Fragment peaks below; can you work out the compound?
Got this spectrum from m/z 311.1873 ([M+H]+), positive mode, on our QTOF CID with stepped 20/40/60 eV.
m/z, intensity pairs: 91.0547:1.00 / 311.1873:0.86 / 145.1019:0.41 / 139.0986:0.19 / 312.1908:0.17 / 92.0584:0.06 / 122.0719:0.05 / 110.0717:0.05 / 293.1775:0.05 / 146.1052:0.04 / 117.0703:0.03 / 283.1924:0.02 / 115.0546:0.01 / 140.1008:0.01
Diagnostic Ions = 91.0547 = benzyl/tropylium
Formula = C18H22N4O
Groups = amide; benzene ring
Smiles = O=C(NCc1nncn1C1CC1)C1(Cc2ccccc2)CCC1
Name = 1-benzyl-N-[(4-cyclopropyl-4H-1,2,4-triazol-3-yl)methyl]cyclobutane-1-carboxamide
